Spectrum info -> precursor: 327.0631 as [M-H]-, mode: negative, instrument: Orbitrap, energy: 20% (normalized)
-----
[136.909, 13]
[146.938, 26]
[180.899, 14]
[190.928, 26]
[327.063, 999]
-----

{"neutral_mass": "328.0704", "candidate_formulas": "C17H16N2OS2 (-0.1 ppm), C11H15F3N2O4S (-0.3 ppm), C13H13FN2O7 (-0.9 ppm), C11H13ClF4N4O (-3.1 ppm); 43 CHNOPSFCl formulas within 5 ppm", "formula": "C17H16N2OS2"}
